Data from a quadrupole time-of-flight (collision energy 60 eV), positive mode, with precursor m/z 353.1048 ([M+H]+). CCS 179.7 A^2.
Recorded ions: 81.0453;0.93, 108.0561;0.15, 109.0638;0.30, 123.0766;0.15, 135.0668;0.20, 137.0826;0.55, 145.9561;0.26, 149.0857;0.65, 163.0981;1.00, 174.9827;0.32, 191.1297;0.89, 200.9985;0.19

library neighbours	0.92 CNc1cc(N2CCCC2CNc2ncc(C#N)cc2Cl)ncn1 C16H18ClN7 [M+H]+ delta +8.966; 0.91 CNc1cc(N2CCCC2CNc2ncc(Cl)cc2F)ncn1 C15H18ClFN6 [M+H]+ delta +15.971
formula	C15H18Cl2N6
smiles	CNc1cc(N2CCCC2CNc2ncc(Cl)cc2Cl)ncn1
